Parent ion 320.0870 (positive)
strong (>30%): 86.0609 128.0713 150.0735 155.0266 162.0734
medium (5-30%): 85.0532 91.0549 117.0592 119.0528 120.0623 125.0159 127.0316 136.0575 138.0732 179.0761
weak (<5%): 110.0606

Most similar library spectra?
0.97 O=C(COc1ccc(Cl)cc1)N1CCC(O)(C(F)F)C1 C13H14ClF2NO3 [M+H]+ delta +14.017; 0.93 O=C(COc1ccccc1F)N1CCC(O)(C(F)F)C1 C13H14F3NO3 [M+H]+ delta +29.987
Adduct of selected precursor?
[M+H]+
Which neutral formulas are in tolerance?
C16H18NO2PS (+0.4 ppm), C14H16ClF2NO3 (+3.3 ppm), C12H12F3N3O4 (+5.4 ppm); 64 CHNOPSFCl formulas within 10 ppm
Formula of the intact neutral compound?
C14H16ClF2NO3
What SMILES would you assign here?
Cc1cc(Cl)ccc1OCC(=O)N1CCC(O)(C(F)F)C1
MS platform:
Bruker timsTOF Pro 2
Collision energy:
40 eV
Collision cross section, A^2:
174.1
